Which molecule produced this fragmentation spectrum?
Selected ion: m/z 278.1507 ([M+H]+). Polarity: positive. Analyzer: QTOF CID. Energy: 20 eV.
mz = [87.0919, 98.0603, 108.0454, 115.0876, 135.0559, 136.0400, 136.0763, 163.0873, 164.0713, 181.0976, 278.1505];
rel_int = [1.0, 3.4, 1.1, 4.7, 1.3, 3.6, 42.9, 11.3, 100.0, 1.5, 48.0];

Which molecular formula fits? C14H19N3O3
Compound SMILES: CCOc1cccc(CC(=O)NC2(C)CCNC2=O)n1
